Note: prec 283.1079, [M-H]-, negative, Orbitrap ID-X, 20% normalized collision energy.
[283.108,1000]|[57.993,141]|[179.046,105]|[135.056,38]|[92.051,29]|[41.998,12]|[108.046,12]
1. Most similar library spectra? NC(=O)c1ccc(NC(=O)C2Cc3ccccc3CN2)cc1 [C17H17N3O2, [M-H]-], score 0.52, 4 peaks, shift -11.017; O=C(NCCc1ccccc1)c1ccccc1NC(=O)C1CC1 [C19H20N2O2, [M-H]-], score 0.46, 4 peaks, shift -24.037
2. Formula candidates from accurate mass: C11H17ClN6O (-0.2 ppm), C9H13FN8O2 (+2.2 ppm), C16H16N2O3 (-3.2 ppm), C7H18FN6O3P (-3.6 ppm); 15 CHNOPSFCl formulas within 5 ppm
3. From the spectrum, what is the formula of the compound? C16H16N2O3
4. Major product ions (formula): 179.046 C8H7N2O3-; 135.056 C7H7N2O-; 57.993 CNO2-
5. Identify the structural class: Benzenoids > Benzene and substituted derivatives > Benzoic acids and derivatives
6. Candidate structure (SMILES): O=C(NO)c1cccc(C(=O)NCCc2ccccc2)c1
